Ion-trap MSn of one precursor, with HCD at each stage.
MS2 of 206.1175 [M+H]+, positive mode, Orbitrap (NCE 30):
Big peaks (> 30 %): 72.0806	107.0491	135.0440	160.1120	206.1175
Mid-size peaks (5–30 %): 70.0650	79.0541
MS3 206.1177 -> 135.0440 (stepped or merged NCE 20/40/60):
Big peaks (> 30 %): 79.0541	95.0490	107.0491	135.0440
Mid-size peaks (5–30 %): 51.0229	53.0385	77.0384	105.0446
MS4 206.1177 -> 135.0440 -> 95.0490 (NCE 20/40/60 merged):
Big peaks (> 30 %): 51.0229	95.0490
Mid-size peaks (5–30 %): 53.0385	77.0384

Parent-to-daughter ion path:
C12H16NO2+ -(C4H9N)-> C8H7O2+ -(C2O)-> C6H7O+
MolecularFormula: C12H15NO2
Compound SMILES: O=C(O)C(c1ccccc1)N1CCCC1
